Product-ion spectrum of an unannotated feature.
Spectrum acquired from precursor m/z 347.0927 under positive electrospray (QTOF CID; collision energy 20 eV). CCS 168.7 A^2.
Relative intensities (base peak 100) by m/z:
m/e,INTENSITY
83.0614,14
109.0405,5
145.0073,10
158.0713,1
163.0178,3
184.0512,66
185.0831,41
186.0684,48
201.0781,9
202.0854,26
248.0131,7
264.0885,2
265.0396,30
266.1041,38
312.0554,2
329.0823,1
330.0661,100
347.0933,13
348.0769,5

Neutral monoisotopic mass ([M+H]+): 347.0927 - 1.0073 = 346.0854 Da
Mass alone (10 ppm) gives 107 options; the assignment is C14H14N6O3S, error +1.8 ppm, RDBE 11.
Here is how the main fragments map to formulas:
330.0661 C14H12N5O3S+, loss of ammonia (H3N)
265.0396 C10H9N4O3S+, loss of C4H6N2
201.0781 C10H9N4O+, loss of C4H6N2O2S
185.0831 C10H9N4+, loss of C4H6N2O3S
184.0512 C10H6N3O+, loss of C4H9N3O2S
145.0073 C4H5N2O2S+, loss of C10H10N4O
83.0614 C4H7N2+, loss of C10H8N4O3S
Annotated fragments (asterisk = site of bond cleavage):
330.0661 *C(=O)c1ccn(-c2ccccc2NS(=O)(=O)c2cnn(C)c2)n1
265.0396 *S(=O)(=O)Nc1ccccc1-n1ccc(C(N)=O)n1
201.0781 *Nc1ccccc1-n1ccc(C(N)=O)n1
184.0512 *c1ccccc1-n1ccc(C(N)=O)n1
Annotation: Cn1cc(S(=O)(=O)Nc2ccccc2-n2ccc(C(N)=O)n2)cn1, C14H14N6O3S
